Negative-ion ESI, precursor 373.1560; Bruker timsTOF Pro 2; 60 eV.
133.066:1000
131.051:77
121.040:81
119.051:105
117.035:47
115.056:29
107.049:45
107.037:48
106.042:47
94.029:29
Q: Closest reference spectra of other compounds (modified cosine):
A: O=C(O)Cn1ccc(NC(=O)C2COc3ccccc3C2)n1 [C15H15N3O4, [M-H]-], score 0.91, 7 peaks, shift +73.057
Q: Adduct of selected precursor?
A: [M-H]-
Q: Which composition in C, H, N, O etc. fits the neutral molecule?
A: C23H22N2O3
Q: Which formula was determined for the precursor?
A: C23H21N2O3-
Q: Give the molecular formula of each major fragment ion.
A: 133.066 C9H9O-, 131.051 C9H7O-, 121.040 C6H5N2O-, 119.051 C8H7O-, 117.035 C8H5O-, 107.049 C7H7O-, 107.037 C6H5NO-, 106.042 C7H6O-
Q: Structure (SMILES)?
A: O=C(NCc1ccnc(OCc2ccccc2)c1)C1COc2ccccc2C1
